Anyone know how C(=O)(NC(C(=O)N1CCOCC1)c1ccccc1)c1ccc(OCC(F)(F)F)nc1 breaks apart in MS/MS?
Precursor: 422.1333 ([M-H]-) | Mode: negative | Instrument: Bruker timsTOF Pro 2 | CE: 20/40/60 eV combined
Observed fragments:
strong (>30%): 121.0174 [C6H3NO2-] 252.0542 335.0653 [C16H10F3N2O3-] 422.1332 [C20H19F3N3O4-]
medium (5-30%): 93.0228 105.0228 119.0256 [C6H3N2O-] 208.0648 [C13H8N2O-] 225.0668 [C13H9N2O2-]
